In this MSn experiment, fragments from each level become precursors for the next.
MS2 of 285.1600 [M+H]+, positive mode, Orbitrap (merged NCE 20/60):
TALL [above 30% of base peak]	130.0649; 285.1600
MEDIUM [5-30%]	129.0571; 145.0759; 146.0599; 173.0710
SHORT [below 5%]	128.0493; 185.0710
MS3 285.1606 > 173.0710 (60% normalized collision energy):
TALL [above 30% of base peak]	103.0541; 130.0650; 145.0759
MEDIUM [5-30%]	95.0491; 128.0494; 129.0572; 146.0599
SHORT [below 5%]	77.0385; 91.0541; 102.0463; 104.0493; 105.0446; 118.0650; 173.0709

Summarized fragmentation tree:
C17H21N2O2+ -(C7H12O)-> C10H9N2O+
Anyone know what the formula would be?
C17H20N2O2
Output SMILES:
O=C(NCC1(CO)CCCC1)c1ccnc2ccccc12
